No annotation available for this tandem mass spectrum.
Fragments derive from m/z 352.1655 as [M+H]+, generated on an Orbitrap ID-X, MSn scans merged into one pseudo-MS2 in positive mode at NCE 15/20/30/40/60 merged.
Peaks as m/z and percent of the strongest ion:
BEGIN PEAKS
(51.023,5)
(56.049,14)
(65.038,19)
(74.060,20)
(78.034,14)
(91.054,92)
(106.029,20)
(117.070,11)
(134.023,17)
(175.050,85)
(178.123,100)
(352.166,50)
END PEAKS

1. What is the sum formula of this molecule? C20H21N3O3
2. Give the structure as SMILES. Cc1nc2cc(NC(=O)N3CCOC(Cc4ccccc4)C3)ccc2o1
